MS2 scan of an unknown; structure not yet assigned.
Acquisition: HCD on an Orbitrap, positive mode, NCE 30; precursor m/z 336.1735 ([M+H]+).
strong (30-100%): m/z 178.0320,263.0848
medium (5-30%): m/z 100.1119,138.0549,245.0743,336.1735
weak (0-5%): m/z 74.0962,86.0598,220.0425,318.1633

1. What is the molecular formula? C17H25N3O2S
2. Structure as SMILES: CCN(CC)CCNC(=O)CC1CSc2ccccc2NC1=O
